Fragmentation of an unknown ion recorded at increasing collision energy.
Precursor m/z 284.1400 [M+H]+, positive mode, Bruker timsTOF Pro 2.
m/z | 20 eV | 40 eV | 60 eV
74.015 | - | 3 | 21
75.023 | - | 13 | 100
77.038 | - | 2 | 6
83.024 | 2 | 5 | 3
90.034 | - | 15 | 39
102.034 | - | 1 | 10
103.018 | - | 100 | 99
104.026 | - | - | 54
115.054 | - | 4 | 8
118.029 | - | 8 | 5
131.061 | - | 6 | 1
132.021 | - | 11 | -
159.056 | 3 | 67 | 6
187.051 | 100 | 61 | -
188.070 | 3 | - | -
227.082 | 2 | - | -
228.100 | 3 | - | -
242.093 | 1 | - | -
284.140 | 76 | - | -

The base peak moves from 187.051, C10H7N2O2+, at the lowest energy to 75.023, C6H3+, at the highest.
- Suggest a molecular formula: C16H17N3O2
- Inferred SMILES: C=CCN(CC=C)C(=O)c1ccc(-c2nc(C)no2)cc1
